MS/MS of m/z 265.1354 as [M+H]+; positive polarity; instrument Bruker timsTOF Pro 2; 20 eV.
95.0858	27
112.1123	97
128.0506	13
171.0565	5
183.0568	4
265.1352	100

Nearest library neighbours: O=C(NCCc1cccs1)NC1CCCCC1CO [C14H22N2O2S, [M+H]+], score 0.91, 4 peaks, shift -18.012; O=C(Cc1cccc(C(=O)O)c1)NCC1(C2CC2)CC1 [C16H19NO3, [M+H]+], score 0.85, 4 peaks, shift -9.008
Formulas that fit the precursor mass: C16H21ClO (+0.1 ppm), C15H21O2P (+0.8 ppm), C14H17FN2O2 (+2.7 ppm); 13 CHNOPSFCl formulas within 10 ppm
Molecular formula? C14H17FN2O2
functional_groups: alcohol, benzene ring, aryl fluoride
Structure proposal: OC1(CNc2nc3c(F)cccc3o2)CCCCC1
